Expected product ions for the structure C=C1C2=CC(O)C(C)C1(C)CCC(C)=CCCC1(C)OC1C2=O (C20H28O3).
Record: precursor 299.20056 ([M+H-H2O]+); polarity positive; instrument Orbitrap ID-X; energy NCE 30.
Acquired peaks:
299.20139 (100%) = C20H27O2+, 173.13277 (74%), 95.08538 (70%), 119.08552 (49%), 281.19101 (40%) = C20H25O+, 171.11716 (38%), 225.16406 (33%) = C17H21+, 271.20608 (32%) = C19H27O+, 253.19586 (31%) = C19H25+, 159.11647 (30%)
157.10121 (30%), 107.08536 (28%), 183.11772 (26%), 201.12743 (24%), 81.06974 (24%), 211.14764 (23%) = C16H19+
